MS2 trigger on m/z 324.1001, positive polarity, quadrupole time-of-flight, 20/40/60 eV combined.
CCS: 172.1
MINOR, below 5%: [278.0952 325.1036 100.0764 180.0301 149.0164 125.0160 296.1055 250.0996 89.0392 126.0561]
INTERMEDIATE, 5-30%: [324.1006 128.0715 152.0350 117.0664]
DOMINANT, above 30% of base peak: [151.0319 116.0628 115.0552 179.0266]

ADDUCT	[M+H]+
FORMULA	C16H18ClNO4
SMILES	N1(C(=O)C2(c3cccc(Cl)c3)CC2)CCCC(O)(C(=O)O)C1
